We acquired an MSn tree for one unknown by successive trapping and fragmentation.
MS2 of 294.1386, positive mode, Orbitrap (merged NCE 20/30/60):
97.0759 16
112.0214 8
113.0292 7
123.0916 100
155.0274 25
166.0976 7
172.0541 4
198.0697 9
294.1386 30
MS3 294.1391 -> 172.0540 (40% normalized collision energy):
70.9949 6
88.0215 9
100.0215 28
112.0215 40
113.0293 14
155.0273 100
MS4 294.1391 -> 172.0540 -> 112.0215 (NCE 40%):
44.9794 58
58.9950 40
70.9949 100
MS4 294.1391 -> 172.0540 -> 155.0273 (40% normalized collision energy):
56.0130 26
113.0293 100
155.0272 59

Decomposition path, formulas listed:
C13H20N5OS+ -(C7H10N2)-> C6H10N3OS+ -(CH4N2O)-> C5H6NS+
C13H20N5OS+ -(C7H10N2)-> C6H10N3OS+ -(H3N)-> C6H7N2OS+
1. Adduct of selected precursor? [M+H]+
2. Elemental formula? C13H19N5OS
3. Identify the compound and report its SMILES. Cc1ncc(CNC(=O)NC(C)c2cnn(C)c2C)s1
